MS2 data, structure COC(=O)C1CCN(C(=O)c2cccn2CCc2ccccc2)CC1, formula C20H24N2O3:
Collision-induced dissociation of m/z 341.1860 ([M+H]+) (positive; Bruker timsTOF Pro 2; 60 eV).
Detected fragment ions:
m/z|Relative|Annotation
77.0388|0.180|C6H5+
79.0544|0.184|C6H7+
80.0506|0.114|C5H6N+
103.0546|0.364|C8H7+
105.0701|1.000|C8H9+
128.0497|0.070|
128.0625|0.075|
131.0498|0.231|
152.0625|0.083|C12H8+
153.0698|0.085|C12H9+
154.0674|0.090|
155.0735|0.099|
167.0734|0.064|
168.0813|0.312|C12H10N+
170.0970|0.140|C12H12N+
180.0817|0.256|C13H10N+
Ion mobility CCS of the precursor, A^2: 180.0
